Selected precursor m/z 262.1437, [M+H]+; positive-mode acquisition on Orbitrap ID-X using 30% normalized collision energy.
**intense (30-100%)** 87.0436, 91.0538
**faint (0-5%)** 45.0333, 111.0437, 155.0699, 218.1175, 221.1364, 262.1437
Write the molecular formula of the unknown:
C15H19NO3
Write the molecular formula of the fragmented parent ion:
C15H20NO3+
Hydrogen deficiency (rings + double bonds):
7
Give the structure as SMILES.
c1cccc(CNC(=O)C2(C3(C)OCCO3)CC2)c1
